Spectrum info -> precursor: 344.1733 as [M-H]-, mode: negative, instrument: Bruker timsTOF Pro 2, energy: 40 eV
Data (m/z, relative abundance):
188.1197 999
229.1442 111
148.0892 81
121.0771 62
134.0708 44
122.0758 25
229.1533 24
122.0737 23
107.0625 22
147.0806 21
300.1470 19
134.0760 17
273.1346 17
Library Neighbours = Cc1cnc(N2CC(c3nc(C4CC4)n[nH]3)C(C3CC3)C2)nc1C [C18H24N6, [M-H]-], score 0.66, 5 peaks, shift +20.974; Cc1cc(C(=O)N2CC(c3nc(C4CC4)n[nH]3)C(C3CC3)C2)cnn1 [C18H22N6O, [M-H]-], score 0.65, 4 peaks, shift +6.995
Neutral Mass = 345.1801
Formula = C17H23N5O3
Fragments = 188.1197 C11H14N3-, 148.0892 C8H10N3-, 134.0708 C7H8N3-, 121.0771 C7H9N2-
Name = N-[1-(2,6-dimethylpyrimidin-4-yl)piperidin-4-yl]-3-(methoxymethyl)-1,2-oxazole-4-carboxamide
Smiles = C1CC(NC(=O)c2conc2COC)CCN1c1cc(C)nc(C)n1
